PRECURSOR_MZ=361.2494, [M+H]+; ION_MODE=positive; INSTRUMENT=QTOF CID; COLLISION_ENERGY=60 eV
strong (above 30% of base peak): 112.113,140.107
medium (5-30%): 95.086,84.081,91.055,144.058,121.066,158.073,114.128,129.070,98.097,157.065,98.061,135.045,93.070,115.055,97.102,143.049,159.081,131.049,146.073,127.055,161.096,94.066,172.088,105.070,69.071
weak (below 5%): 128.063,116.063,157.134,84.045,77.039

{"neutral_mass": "360.2413", "precursor_ion": "C21H33N2O3+", "fragments": "140.107 C8H14NO+; 112.113 C7H14N+; 95.086 C7H11+", "formula": "C21H32N2O3", "rdbe": "7", "groups": "methoxy; urea; benzene ring; long alkyl chain", "smiles": "C1CCCCN(C(=O)NCC2(c3ccccc3OC)CCOCC2)CC1", "name": "N-{[4-(2-methoxyphenyl)oxan-4-yl]methyl}azocane-1-carboxamide"}
